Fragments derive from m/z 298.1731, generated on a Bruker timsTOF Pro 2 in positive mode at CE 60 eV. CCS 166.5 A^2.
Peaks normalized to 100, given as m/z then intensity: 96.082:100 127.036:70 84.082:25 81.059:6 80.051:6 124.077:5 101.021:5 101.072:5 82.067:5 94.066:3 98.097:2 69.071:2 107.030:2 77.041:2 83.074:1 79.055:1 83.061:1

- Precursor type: [M+H]+
- Monoisotopic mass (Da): 297.1653
- Which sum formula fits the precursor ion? C15H22F2N3O+
- Which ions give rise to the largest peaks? 127.036 C7H5F2+, 96.082 C6H10N+, 84.082 C5H10N+
- What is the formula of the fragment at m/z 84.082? C5H10N+
- What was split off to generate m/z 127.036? C8H17N3O
- Diagnostic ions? 84.082 = tetrahydropyridinium (piperidine type)
- So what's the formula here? C15H21F2N3O
- Number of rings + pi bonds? 6
- Substructures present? amide, secondary amine, tertiary amine, benzene ring, piperidine, aryl fluoride
- Which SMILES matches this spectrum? C1CC(NCc2cccc(F)c2F)CCN1CC(=O)NC
- Which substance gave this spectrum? 2-(4-{[(2,3-difluorophenyl)methyl]amino}piperidin-1-yl)-N-methylacetamide
